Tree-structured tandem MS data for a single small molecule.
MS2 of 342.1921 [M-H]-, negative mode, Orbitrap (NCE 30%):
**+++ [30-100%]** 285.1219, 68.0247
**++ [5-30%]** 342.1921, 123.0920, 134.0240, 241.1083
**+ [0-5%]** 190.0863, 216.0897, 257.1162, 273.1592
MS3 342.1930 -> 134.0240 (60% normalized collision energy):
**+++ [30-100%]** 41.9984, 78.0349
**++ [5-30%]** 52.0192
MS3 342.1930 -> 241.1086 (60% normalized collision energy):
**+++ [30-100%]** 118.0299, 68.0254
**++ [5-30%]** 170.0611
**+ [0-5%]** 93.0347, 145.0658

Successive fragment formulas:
C18H24N5O2- -(C11H20N4)-> C7H4NO2-
C18H24N5O2- -(C5H11NO)-> C13H13N4O-
Question: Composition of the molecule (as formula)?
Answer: C18H25N5O2
Question: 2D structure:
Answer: C(C)CCOc1ccc(NC(=O)N2CCC(n3ccnn3)CC2)cc1
